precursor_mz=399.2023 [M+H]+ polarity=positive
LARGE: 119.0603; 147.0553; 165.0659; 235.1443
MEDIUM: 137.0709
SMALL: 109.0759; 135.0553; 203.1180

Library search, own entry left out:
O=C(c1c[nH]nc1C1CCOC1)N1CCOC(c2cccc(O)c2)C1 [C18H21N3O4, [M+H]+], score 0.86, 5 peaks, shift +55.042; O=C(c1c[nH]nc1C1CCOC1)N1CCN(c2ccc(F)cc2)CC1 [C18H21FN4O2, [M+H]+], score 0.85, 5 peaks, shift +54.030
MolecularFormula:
C21H26N4O4
Exercise: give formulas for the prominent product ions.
235.1443 C13H19N2O2+; 165.0659 C8H9N2O2+; 147.0553 C8H7N2O+
Single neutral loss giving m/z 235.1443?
C8H8N2O2
Structure, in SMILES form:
COC(=O)c1ccc(N2CCN(C(=O)c3cn[nH]c3C3CCCO3)C(C)C2)cc1
Instrument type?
Orbitrap ID-X
Collision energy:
30% (normalized)
